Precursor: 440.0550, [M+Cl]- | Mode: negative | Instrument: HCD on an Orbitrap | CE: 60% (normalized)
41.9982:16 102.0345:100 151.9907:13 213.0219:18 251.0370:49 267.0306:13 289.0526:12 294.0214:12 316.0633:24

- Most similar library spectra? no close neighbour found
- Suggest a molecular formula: C20H15ClF3N3O
- State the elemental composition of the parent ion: C20H15Cl2F3N3O-
- Which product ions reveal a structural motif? 41.9982 = cyanate
- Structure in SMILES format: c12ccc(Cl)cc1C(c1ccc(C#N)cc1)(C1CC1)N(CC(F)(F)F)C(=O)N2
